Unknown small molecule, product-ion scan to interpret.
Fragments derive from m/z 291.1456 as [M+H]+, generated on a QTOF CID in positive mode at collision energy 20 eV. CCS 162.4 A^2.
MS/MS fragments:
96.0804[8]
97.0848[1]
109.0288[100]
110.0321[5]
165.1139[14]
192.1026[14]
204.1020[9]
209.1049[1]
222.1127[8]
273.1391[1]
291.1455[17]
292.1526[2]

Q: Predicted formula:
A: C14H18N4O3
Q: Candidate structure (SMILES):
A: c1coc(C)c1C(=O)N1CCCC(O)(Cn2ccnn2)C1
